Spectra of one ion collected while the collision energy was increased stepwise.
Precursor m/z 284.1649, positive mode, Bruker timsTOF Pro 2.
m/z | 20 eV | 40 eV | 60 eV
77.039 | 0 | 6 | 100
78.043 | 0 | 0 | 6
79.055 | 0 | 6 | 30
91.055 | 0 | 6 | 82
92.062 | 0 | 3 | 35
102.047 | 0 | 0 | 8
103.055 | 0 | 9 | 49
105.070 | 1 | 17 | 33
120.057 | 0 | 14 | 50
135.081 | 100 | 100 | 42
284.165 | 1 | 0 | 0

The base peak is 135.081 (C9H11O+) when the collision energy is low and 77.039 (C6H5+) when it is high.
How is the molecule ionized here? [M+H]+. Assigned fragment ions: 135.081 C9H11O+, 120.057 C8H8O+, 105.070 C8H9+, 103.055 C8H7+, 92.062 C7H8+, 91.055 C7H7+, 79.055 C6H7+, 77.039 C6H5+. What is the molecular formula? C18H21NO2. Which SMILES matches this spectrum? c1cccc2c1OCC(NCc1ccc(C)c(OC)c1)C2.
